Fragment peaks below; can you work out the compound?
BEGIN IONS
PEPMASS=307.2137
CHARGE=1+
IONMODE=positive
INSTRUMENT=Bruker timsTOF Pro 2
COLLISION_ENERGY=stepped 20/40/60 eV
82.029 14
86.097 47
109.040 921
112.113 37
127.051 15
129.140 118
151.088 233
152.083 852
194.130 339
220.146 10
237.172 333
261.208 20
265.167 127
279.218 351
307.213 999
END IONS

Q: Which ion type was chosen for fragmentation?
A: [M+NH4]+
Q: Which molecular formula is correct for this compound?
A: C16H23N3O2
Q: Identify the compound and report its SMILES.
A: N1(c2ccccc2C(=O)N(C)C2CCNC2)CCOCC1
